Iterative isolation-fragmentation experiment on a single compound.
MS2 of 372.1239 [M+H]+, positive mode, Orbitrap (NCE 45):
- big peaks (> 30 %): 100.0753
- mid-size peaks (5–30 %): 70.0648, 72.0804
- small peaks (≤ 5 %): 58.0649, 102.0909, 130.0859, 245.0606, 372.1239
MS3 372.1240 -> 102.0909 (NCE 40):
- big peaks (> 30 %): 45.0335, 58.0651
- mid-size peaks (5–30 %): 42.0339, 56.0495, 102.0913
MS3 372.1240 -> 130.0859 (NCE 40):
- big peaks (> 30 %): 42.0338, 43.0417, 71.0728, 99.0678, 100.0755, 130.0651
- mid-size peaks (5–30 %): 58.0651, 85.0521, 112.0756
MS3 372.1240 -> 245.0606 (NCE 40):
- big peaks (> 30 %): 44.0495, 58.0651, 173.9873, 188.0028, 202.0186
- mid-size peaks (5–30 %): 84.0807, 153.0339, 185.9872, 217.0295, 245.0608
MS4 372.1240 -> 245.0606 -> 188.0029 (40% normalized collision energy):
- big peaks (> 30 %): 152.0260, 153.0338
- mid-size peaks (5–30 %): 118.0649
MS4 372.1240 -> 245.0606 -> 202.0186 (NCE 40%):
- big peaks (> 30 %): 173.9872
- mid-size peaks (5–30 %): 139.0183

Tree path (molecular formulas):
C17H24Cl2N3O2+ -(C12H12Cl2N2O)-> C5H12NO+
C17H24Cl2N3O2+ -(C11H12Cl2N2)-> C6H12NO2+
C17H24Cl2N3O2+ -(C6H9NO2)-> C11H15Cl2N2+ -(C3H7N)-> C8H8Cl2N+
C17H24Cl2N3O2+ -(C6H9NO2)-> C11H15Cl2N2+ -(C2H5N)-> C9H10Cl2N+
FORMULA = C17H23Cl2N3O2
SMILES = CN1CCOC(C(=O)N2CCCN(c3ccc(Cl)c(Cl)c3)CC2)C1
